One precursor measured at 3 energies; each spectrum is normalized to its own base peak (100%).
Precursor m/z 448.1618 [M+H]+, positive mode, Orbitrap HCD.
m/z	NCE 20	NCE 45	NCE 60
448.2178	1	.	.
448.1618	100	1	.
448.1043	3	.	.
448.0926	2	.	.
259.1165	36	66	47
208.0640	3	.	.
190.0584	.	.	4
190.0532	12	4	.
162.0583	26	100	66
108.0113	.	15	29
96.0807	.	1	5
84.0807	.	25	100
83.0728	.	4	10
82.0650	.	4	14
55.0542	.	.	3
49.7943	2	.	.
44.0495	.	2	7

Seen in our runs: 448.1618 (C18H25F3N5O3S+) tops the low-energy scan, 84.0807 (C5H10N+) tops the high-energy scan.
{"fragments": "259.1165 C11H14F3N4+; 190.0532 C7H12NO3S+; 162.0583 C6H12NO2S+; 108.0113 C2H6NO2S+; 84.0807 C5H10N+; 83.0728 C5H9N+; 82.0650 C5H8N+", "formula": "C18H24F3N5O3S", "smiles": "FC(F)(F)c1ccnc(N2CC3CN(C(=O)C4CCN(S(C)(=O)=O)CC4)CC3C2)n1"}
